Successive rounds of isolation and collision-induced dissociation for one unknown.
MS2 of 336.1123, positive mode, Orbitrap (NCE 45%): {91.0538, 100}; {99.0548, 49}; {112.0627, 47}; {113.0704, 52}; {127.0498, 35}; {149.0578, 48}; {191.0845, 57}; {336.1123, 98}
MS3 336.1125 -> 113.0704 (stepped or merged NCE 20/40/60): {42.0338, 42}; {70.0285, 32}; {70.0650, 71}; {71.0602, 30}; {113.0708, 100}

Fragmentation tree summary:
C14H18N5O3S+ -(C9H9N3O2S)-> C5H9N2O+
1. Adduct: [M+H]+
2. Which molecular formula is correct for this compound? C14H17N5O3S
3. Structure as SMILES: O=C(c1ccc2nccn2n1)N1CCN(S(=O)(=O)C2CC2)CC1
